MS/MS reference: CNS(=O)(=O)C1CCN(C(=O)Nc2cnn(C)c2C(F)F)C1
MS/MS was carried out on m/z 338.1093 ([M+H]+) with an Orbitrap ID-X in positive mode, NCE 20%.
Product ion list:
70.065 9
84.081 8
127.087 11
154.041 51
165.070 3
191.049 8
203.093 12
209.059 13
223.099 8
298.097 85
318.103 100
